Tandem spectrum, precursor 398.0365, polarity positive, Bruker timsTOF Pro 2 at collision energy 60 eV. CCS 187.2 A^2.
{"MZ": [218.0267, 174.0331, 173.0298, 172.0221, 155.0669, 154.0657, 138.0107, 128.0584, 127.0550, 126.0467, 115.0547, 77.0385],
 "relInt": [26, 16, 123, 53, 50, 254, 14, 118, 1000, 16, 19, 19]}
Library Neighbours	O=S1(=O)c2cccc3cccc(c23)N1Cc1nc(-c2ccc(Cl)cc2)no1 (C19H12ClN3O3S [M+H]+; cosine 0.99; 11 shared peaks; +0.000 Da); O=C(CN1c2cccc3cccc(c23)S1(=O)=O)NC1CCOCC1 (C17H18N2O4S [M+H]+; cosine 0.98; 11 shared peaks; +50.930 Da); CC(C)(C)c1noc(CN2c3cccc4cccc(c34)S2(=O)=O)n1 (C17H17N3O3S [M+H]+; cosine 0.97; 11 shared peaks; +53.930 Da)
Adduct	[M+H]+
Candidate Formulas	C19H12ClN3O3S (+1.1 ppm), C13H16FNO8S2 (-2.3 ppm), C21H13Cl2NO3 (+5.0 ppm), C18H11ClF3NO4 (-9.2 ppm); 211 CHNOPSFCl formulas within 10 ppm
Formula	C19H12ClN3O3S
Fragments	173.0298 C10H7NS+; 154.0657 C11H8N+; 127.0550 C10H7+
Smiles	O=S1(=O)c2cccc3cccc(c23)N1Cc1nc(-c2cccc(Cl)c2)no1
